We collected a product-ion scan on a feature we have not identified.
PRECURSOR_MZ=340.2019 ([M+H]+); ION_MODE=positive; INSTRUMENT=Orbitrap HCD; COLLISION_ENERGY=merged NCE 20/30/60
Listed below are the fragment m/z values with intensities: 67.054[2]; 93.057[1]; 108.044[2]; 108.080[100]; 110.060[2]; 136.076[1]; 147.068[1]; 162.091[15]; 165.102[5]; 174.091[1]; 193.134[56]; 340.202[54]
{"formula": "C20H25N3O2", "rdbe": "10", "smiles": "COc1ccc2c(ccn2CCCNC(=O)Cn2c(C)ccc2C)c1"}
